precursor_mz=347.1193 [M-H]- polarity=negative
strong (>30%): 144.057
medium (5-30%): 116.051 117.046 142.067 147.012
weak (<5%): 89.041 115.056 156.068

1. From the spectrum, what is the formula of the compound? C16H20N4O3S
2. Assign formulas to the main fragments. 147.012 C5H7O3S-; 144.057 C8H6N3-
3. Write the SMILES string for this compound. CC(C)S(=O)(=O)CC(=O)N1CC(n2cc(-c3ccccc3)nn2)C1
4. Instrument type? Bruker timsTOF Pro 2
5. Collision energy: 40 eV
6. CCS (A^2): 183.2
